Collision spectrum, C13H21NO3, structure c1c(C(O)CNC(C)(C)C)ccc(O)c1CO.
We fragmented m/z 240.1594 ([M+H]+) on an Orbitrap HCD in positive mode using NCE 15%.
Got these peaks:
strong (>30%): 148.0756 [C9H10NO+] 166.0863 [C9H12NO2+] 222.1490 [C13H20NO2+]
medium (5-30%): 240.1594 [C13H22NO3+]
weak (<5%): 57.0699 [C4H9+]
